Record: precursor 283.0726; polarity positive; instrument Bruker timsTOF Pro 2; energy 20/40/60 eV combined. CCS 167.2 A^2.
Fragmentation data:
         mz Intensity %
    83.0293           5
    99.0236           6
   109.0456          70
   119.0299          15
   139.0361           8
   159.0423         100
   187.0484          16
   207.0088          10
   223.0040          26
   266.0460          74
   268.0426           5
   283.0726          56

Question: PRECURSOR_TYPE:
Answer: [M+H]+
Question: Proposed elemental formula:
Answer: C10H13F3N2O2S
Question: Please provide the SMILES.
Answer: Cc1ccc(S(=O)(=O)NCCN)cc1C(F)(F)F
